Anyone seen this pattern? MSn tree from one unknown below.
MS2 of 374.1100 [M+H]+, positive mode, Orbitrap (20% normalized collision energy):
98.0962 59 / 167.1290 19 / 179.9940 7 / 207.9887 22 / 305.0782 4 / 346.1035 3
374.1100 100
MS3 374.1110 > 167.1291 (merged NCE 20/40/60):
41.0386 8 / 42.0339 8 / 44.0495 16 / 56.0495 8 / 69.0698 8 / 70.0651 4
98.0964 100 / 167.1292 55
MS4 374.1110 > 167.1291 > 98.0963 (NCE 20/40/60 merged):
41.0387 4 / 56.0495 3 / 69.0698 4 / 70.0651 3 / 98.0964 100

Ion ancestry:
C17H20N5OS2+ -(C9H5NOS2)-> C8H15N4+ -(C2H3N3)-> C6H12N+
FORMULA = C17H19N5OS2
NAME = 2-[2-(thiophen-2-yl)-1,3-thiazol-4-yl]-1-{4-[(1H-1,2,3-triazol-1-yl)methyl]piperidin-1-yl}ethan-1-one
SMILES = O=C(Cc1csc(-c2cccs2)n1)N1CCC(Cn2ccnn2)CC1
